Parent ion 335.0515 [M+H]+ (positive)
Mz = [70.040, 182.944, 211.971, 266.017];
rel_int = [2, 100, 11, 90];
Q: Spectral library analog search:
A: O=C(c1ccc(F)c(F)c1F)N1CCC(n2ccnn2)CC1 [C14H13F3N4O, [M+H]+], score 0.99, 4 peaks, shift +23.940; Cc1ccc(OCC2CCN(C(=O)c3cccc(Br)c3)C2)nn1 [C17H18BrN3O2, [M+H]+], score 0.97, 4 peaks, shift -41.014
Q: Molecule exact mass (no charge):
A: 334.0429
Q: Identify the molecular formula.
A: C14H15BrN4O
Q: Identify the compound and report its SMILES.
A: O=C(c1cccc(Br)c1)N1CCC(n2ccnn2)CC1
Q: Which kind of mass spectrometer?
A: Orbitrap ID-X
Q: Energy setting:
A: NCE 30
